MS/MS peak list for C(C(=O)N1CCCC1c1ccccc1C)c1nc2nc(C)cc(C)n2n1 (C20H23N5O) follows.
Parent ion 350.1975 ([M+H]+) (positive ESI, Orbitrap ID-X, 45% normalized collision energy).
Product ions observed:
91.054,5 [C7H7+]
105.069,20 [C8H9+]
117.070,19 [C9H9+]
130.077,14 [C10H10+]
132.044,6
134.071,3
143.085,7 [C11H11+]
145.101,100 [C11H13+]
160.050,7 [C8H6N3O+]
179.093,46
189.077,67 [C9H9N4O+]
206.104,3 [C9H12N5O+]
218.103,3 [C10H12N5O+]
